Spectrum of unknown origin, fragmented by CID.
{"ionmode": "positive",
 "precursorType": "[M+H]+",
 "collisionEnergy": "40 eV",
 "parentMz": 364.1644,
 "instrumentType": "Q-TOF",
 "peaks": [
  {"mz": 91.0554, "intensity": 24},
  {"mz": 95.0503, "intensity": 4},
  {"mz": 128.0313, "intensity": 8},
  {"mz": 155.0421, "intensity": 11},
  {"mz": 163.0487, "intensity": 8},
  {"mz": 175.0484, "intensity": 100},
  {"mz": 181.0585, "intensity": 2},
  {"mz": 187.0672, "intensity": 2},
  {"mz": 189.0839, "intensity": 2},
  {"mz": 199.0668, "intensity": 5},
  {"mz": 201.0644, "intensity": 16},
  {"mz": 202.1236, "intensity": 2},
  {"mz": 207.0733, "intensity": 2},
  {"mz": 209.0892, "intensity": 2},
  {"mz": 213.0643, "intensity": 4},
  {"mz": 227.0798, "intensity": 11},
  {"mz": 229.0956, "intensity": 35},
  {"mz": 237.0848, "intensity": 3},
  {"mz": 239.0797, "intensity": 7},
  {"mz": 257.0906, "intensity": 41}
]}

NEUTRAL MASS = 363.1558
FORMULA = C19H20F3N3O
RDBE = 10
SMILES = O=C(NCc1ccccc1)C1CCN(c2ncccc2C(F)(F)F)CC1
NAME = N-benzyl-1-[3-(trifluoromethyl)pyridin-2-yl]piperidine-4-carboxamide
